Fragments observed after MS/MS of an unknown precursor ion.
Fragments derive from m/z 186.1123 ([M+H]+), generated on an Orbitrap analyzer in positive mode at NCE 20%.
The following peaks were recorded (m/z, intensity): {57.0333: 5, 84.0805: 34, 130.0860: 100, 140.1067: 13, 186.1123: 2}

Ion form [M+H]+; neutral M computed as 186.1123 - 1.0073 = 185.1050.
Just C9H15NO3 matches inside 5 ppm; mass error -0.9 ppm, RDBE 3.
The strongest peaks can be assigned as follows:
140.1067 C8H14NO+, loss of formic acid (or H2O + CO) (CH2O2)
130.0860 C6H12NO2+, loss of C3H4O
84.0805 C5H10N+, loss of C4H6O3; tetrahydropyridinium (piperidine type)
57.0333 C3H5O+, loss of C6H11NO2
Match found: C9H15NO3 / CCC(=O)N1CCCCC1C(=O)O
